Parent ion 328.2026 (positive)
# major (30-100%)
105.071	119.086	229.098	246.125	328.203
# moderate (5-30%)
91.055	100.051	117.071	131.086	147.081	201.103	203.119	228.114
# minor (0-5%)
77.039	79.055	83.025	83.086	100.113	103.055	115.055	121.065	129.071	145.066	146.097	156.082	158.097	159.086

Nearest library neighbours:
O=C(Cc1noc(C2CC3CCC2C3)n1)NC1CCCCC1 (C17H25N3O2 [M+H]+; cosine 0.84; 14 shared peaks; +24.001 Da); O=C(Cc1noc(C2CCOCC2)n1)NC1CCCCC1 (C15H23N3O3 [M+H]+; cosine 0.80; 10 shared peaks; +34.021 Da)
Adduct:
[M+H]+
Provide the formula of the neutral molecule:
C19H25N3O2
Translate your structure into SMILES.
Cc1cccc(CCc2nc(CC(=O)NC3CCCCC3)no2)c1
Which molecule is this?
N-cyclohexyl-2-{5-[2-(3-methylphenyl)ethyl]-1,2,4-oxadiazol-3-yl}acetamide
Instrument:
Bruker timsTOF Pro 2
Collision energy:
20/40/60 eV combined
Collision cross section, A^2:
181.8
